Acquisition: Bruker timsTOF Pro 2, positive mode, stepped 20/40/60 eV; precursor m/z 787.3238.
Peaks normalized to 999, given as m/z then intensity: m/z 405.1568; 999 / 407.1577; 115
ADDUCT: [2M+Na]+
NEUTRAL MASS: 382.1675
FORMULA: C17H26N4O4S
PRECURSOR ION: C34H52N8NaO8S2+
